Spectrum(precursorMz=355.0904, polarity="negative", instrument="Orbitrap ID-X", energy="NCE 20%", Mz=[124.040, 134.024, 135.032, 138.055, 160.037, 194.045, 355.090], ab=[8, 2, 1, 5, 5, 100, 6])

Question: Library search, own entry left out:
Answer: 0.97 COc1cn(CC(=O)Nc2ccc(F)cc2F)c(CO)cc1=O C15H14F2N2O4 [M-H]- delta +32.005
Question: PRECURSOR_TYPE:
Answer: [M-H]-
Question: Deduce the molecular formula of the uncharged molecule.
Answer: C16H15F3N2O4
Question: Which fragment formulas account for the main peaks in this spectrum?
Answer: 194.045 C9H8NO4-; 160.037 C7H5F3N-; 138.055 C7H8NO2-; 124.040 C6H6NO2-
Question: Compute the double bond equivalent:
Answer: 9
Question: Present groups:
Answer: amide; alcohol; methoxy; benzene ring; pyridine; trifluoromethyl
Question: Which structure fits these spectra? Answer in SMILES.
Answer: FC(F)(F)c1cccc(NC(=O)Cn2cc(OC)c(=O)cc2CO)c1
